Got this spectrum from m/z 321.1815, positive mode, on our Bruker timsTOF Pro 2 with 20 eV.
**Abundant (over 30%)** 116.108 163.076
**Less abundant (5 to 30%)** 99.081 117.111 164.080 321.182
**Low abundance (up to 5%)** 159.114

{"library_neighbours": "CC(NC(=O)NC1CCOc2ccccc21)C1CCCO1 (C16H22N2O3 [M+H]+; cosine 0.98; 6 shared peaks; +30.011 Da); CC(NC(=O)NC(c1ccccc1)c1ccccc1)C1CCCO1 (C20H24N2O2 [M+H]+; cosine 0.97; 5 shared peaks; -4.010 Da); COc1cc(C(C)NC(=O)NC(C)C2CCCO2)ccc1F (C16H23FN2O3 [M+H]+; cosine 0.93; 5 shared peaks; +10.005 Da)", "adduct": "[M+H]+", "formula": "C17H24N2O4", "precursor_ion": "C17H25N2O4+", "smiles": "CC(NC(=O)NC(C)C1CCCO1)c1ccc2c(c1)OCCO2"}
